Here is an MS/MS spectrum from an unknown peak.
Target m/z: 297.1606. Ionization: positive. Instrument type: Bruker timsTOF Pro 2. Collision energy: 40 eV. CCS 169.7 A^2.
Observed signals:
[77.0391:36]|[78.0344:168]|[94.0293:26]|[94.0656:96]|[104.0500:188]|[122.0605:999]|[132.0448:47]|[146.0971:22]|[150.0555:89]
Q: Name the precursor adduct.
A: [M+H]+
Q: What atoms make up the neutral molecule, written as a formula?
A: C18H20N2O2
Q: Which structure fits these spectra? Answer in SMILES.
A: CCOc1cccnc1C(=O)N1CCc2cc(C)c(C)cc21
